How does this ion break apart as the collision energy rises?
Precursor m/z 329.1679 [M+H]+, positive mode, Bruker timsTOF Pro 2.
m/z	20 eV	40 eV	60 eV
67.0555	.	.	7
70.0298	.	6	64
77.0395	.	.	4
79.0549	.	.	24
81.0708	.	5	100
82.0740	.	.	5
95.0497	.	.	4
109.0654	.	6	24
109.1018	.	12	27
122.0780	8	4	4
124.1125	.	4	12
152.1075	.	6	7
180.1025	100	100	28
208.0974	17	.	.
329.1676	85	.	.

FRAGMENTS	208.0974 C11H14NO3+, 124.1125 C8H14N+, 81.0708 C6H9+, 70.0298 C3H4NO+
FORMULA	C16H22F2N2O3
SMILES	CC(C(=O)N1CC(CC(F)F)C1)N1C(=O)C2CCCCC2C1=O
NAME	2-{1-[3-(2,2-difluoroethyl)azetidin-1-yl]-1-oxopropan-2-yl}-octahydro-1H-isoindole-1,3-dione
